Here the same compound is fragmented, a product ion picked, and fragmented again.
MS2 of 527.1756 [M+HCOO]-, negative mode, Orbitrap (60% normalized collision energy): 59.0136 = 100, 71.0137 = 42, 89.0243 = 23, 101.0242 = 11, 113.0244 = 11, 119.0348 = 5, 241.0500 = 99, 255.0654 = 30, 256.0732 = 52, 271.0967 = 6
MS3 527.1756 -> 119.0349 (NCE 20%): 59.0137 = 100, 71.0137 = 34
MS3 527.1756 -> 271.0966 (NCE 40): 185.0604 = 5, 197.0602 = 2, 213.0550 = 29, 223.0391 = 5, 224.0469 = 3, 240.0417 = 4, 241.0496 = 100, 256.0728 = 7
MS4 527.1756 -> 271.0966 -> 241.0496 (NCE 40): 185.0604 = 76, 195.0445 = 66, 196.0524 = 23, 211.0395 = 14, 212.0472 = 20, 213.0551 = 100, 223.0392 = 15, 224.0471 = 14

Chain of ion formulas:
C24H31O13- -(C20H24O9)-> C4H7O4-
C24H31O13- -(C8H16O9)-> C16H15O4- -(C2H6)-> C14H9O4-
1. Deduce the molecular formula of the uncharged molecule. C23H30O11
2. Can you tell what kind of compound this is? Phenylpropanoids and polyketides > Stilbenes > Stilbene glycosides
3. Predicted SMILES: C(OC1OC(CO)C(O)C(O)C1O)(c1ccc(O)c(OC)c1)C(CO)c1ccc(O)c(OC)c1
